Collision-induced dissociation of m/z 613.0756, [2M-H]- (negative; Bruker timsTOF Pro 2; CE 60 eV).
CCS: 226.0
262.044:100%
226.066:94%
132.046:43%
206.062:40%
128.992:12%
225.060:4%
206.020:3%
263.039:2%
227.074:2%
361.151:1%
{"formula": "C15H11ClFNO3", "precursor_ion": "C30H21Cl2F2N2O6-", "fragments": "262.044 C14H10ClFNO-; 132.046 C8H6NO-; 128.992 C6H3ClF-", "smiles": "O=C(O)Cc1cccc(NC(=O)c2ccc(F)cc2Cl)c1"}
